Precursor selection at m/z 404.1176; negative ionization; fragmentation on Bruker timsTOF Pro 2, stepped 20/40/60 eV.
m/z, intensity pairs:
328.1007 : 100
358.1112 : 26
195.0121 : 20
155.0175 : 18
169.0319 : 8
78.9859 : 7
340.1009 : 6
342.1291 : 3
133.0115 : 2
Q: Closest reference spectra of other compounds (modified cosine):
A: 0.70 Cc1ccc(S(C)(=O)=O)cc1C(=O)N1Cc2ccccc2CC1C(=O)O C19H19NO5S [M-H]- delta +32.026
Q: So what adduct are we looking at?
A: [M+HCOO]-
Q: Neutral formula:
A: C19H21NO4S
Q: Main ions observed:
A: 358.1112 C19H20NO4S-; 340.1009 C19H18NO3S-; 328.1007 C18H18NO3S-; 195.0121 C9H7O3S-; 169.0319 C8H9O2S-; 155.0175 C7H7O2S-; 78.9859 CH3O2S-
Q: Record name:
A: 1-[1-(hydroxymethyl)-1,2,3,4-tetrahydroisoquinolin-2-yl]-2-(2-methanesulfonylphenyl)ethan-1-one
Q: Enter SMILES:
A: c1cccc(CC(=O)N2CCc3ccccc3C2CO)c1S(C)(=O)=O
